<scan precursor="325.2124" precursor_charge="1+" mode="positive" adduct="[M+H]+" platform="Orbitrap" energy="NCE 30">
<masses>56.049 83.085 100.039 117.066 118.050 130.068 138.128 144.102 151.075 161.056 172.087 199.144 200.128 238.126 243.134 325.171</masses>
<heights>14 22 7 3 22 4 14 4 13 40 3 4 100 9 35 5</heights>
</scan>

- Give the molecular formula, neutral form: C17H28N2O4
- Present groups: carbamate
- Can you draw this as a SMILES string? O=C(NC1CCCCC1)OCC1CN(C2CCCCC2)C(=O)O1
